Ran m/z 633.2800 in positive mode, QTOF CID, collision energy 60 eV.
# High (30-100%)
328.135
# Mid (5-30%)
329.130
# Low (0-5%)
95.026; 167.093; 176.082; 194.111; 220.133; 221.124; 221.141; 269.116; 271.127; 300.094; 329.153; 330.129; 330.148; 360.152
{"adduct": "[2M+Na]+", "formula": "C17H23NO2S", "precursor_ion": "C34H46N2NaO4S2+", "fragments": "328.135 C17H23NNaO2S+", "rdbe": "7", "smiles": "O=C(NCC1(O)CCSCC1)C1(c2ccccc2)CCC1"}
